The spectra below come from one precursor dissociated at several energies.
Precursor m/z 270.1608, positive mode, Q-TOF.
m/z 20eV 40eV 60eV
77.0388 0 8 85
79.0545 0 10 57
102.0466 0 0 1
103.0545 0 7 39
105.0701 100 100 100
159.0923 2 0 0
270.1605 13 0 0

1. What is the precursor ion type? [M+H]+
2. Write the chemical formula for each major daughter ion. 105.0701 C8H9+; 103.0545 C8H7+; 79.0545 C6H7+; 77.0388 C6H5+
3. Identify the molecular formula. C16H19N3O
4. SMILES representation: Cc1ccc(CNc2oc(CC(C)C)nc2C#N)cc1
